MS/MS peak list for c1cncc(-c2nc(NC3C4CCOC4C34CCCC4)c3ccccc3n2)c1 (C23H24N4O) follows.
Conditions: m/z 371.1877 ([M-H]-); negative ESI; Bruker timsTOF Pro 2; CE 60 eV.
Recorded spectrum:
**above 30% of base peak** 97.0661 [C6H9O-]; 219.0677 [C13H7N4-]; 95.0498 [C6H7O-]; 221.0835 [C13H9N4-]; 142.0414 [C8H4N3-]
**5-30%** 117.0466; 301.1461 [C19H17N4-]; 274.1341 [C18H16N3-]; 206.0724 [C13H8N3-]; 244.0888 [C16H10N3-]; 69.0341 [C4H5O-]; 245.0846 [C15H9N4-]; 103.0295; 102.0347; 246.1031 [C16H12N3-]
**below 5%** 273.1136 [C17H13N4-]
